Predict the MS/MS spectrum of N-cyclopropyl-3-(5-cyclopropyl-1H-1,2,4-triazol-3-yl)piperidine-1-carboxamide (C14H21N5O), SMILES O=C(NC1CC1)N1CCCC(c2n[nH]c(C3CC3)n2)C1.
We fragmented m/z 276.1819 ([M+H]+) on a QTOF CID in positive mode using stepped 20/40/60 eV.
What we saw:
big peaks, > 30 %: 219.125 [C11H15N4O+] | mid-size peaks, 5–30 %: 122.072 [C6H8N3+], 136.087 [C7H10N3+], 148.088 [C8H10N3+], 162.103 [C9H12N3+], 174.103 [C10H12N3+], 176.119 [C10H14N3+], 202.098 [C11H12N3O+], 276.182 [C14H22N5O+] | small peaks, ≤ 5 %: 68.049 [C4H6N+], 160.087 [C9H10N3+], 193.145 [C10H17N4+]
Ion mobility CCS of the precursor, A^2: 163.3
